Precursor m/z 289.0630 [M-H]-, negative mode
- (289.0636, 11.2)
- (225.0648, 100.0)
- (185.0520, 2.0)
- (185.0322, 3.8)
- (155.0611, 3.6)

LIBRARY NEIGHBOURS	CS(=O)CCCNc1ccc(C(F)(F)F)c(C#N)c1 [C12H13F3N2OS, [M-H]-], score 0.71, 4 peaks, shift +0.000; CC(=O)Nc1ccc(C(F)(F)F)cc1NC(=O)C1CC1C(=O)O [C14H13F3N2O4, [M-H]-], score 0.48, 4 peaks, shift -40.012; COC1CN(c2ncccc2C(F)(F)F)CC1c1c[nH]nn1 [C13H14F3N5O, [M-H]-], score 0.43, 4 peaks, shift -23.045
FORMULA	C12H13F3N2OS
SMILES	C(F)(F)(F)c1ccc(C#N)cc1NCC(C)S(C)=O
INSTRUMENT	Bruker timsTOF Pro 2
COLLISION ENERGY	20 eV
CCS	156.7
